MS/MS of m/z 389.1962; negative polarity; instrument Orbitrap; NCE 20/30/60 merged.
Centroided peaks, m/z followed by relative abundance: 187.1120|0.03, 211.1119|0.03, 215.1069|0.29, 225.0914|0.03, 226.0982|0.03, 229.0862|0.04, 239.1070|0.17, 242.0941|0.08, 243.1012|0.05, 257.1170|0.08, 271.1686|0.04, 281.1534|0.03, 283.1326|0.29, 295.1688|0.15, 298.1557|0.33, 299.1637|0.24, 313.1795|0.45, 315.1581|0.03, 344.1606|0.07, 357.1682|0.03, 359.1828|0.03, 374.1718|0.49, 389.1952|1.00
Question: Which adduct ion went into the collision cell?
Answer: [M-H]-
Question: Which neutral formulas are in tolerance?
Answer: C18H34F4S2 (-0.8 ppm), C22H30O6 (-2.0 ppm), C15H27FN6O5 (+2.0 ppm), C12H32Cl2N8O2 (+2.4 ppm), C11H32ClN8O3P (+2.9 ppm); 39 CHNOPSFCl formulas within 5 ppm
Question: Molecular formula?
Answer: C22H30O6
Question: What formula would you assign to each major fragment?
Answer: 374.1718 C21H26O6-; 313.1795 C20H25O3-; 298.1557 C19H22O3-
Question: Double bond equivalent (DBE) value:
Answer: 8
Question: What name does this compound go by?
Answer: 11,12-Dihydroxy-7,14-dimethoxy-8,11,13-abietatrien-20,6-olide
Question: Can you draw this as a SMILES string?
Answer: COc1c(C(C)C)c(O)c(O)c2c1C(OC)C1OC(=O)C23CCCC(C)(C)C13
